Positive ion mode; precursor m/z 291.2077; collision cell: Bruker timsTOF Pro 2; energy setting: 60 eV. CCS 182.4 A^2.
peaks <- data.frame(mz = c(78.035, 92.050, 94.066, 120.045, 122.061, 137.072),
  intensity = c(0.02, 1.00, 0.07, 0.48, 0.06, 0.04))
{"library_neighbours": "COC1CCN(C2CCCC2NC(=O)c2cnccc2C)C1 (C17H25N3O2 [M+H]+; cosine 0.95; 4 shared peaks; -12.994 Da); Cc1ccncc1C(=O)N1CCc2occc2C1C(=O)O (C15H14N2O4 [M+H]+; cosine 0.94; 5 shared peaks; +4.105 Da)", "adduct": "[M+H]+", "formula": "C17H26N2O2", "rdbe": "6", "smiles": "CCC(CC)C1CC(NC(=O)c2cccnc2C)CCO1"}
